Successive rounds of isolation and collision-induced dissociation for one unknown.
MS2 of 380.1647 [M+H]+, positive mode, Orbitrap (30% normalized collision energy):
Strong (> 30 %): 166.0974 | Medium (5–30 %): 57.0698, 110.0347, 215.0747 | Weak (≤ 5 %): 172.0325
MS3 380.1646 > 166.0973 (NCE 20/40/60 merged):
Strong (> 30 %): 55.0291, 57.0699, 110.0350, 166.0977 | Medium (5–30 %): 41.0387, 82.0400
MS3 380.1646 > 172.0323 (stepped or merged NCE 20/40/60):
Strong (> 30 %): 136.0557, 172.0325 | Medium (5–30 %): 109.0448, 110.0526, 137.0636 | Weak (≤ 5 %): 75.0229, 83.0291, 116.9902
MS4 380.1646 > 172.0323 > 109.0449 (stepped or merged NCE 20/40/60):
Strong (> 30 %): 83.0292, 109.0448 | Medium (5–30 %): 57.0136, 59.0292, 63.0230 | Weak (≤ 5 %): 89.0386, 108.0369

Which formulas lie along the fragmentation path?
C18H24ClFN5O+ -(C10H12ClFN2)-> C8H12N3O+
C18H24ClFN5O+ -(C10H16N4O)-> C8H8ClFN+
Q: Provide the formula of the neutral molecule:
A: C18H23ClFN5O
Q: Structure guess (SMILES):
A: CC(C)Cn1cc(NC(=O)N2CCN(c3ccc(F)cc3Cl)CC2)cn1
